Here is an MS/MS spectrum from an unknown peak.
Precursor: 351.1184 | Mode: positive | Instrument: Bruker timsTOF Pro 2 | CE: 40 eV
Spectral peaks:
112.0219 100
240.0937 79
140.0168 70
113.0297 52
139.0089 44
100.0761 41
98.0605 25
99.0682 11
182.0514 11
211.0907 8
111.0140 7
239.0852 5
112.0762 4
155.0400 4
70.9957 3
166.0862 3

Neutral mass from [M+H]+: 351.1184 - 1.0073 = 350.1111 Da.
Taking C17H19FN2O3S from the 104 candidates at 10 ppm (+3.1 ppm error, RDBE 9).
Annotated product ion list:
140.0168 C6H6NOS+, loss of C11H14FNO2
139.0089 C6H5NOS+, loss of C11H15FNO2
113.0297 C5H7NS+, loss of C12H13FNO3
112.0219 C5H6NS+, loss of C12H14FNO3
100.0761 C5H10NO+, loss of C12H10FNO2S; methylene-morpholinium
99.0682 C5H9NO+, loss of C12H11FNO2S
98.0605 C5H8NO+, loss of C12H12FNO2S
Cleaved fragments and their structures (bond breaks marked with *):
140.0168 *Cc1nc(C)c(C(*)=O)s1
139.0089 *Cc1nc(C)c(C(*)=O)s1
113.0297 *Cc1nc(C)c(*)s1
112.0219 *Cc1nc(C)c(*)s1
Formula C17H19FN2O3S - structure c1(COc2ccc(F)cc2)nc(C)c(C(=O)N2CCOC(C)C2)s1.
Isomers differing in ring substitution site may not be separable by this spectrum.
